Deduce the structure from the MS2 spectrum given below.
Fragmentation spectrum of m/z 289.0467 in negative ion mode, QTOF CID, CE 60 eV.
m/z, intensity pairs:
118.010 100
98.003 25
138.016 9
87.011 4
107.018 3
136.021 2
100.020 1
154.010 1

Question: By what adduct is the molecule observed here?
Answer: [M-H]-
Question: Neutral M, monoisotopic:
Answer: 290.0537
Question: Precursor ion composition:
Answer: C11H11F2N2O3S-
Question: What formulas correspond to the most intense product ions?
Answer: 138.016 C7H2F2N-, 118.010 C7HFN-, 107.018 C3H7O2S-, 98.003 C7N-
Question: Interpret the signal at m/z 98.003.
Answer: C7N-
Question: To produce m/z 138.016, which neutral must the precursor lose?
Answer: C4H9NO3S
Question: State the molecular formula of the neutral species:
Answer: C11H12F2N2O3S
Question: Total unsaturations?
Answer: 6
Question: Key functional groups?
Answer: alcohol; nitrile; sulfonamide; benzene ring; aryl fluoride
Question: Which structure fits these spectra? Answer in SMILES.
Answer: CCC(CO)NS(=O)(=O)c1c(F)cc(C#N)cc1F
